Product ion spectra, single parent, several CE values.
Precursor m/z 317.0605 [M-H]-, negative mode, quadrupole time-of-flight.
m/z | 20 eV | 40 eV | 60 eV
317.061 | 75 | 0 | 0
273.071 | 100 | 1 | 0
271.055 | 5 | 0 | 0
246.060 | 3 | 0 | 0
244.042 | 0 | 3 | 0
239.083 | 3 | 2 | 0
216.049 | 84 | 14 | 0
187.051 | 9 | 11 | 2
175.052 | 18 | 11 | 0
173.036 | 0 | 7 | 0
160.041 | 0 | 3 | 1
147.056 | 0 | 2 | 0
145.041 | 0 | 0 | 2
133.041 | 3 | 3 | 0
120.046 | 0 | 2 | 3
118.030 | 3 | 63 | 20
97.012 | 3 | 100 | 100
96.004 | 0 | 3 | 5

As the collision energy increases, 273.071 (C14H13N2O2S-) gives way to 97.012 (C5H5S-) as the dominant ion.
fragments	273.071 C14H13N2O2S-, 216.049 C12H10NOS-, 187.051 C10H7N2O2-, 175.052 C9H7N2O2-, 118.030 C7H4NO-, 97.012 C5H5S-
formula	C15H14N2O4S
smiles	s1cc(C)cc1C(=O)Nc1ccc(C(=O)NCC(=O)O)cc1
